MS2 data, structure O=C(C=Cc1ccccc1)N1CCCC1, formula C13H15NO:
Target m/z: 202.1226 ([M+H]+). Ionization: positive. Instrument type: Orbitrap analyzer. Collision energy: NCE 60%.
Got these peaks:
minor (up to 5%): 72.0805 [C4H10N+], 95.0488 [C6H7O+]. intermediate (5 to 30%): 55.0540 [C4H7+]. dominant (over 30%): 103.0539 [C8H7+], 131.0489 [C9H7O+].
